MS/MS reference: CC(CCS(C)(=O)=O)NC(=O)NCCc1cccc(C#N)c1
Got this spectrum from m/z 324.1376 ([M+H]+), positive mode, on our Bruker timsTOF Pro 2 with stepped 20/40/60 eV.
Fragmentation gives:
62.991/2 (CH3OS+), 77.039/2 (C6H5+), 81.001/88 (CH5O2S+), 103.055/12 (C8H7+), 104.054/2 (C4H10NS+), 130.066/39 (C9H8N+), 135.048/42 (C5H11O2S+), 147.092/42 (C9H11N2+), 152.074/100 (C5H14NO2S+), 178.054/4 (C6H12NO3S+), 324.138/2 (C15H22N3O3S+)
Ion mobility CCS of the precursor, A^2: 169.4
